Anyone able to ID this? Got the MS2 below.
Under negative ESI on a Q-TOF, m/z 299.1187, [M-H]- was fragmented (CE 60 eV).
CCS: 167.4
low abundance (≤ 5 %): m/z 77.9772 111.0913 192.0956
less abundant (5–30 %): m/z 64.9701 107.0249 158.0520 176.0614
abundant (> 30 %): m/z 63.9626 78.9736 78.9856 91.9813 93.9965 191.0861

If [M-H]- is correct, the neutral compound is 299.1187 + 1.0073 = 300.1260 Da.
Formula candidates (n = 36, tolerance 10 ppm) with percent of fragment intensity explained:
C12H20N4O3S +1.2 ppm, 100%
C9H21FN4O4S -2.6 ppm, 96%
C11H25ClN2O3S -4.9 ppm, 99%
Formula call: C12H20N4O3S | +1.2 ppm | RDBE 5
Observed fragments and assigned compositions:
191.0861 C7H15N2O2S-, loss of C5H4N2O
93.9965 CH4NO2S-, loss of C11H15N3O
91.9813 CH2NO2S-, loss of C11H17N3O
78.9856 CH3O2S-, loss of C11H16N4O
78.9736 HNO2S-, loss of C12H18N3O
64.9701 HO2S-, loss of C12H18N4O
63.9626 O2S-, loss of C12H19N4O
Candidate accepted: CS(=O)(=O)NCC1CCCN(C(=O)Cn2cccn2)C1, C12H20N4O3S.
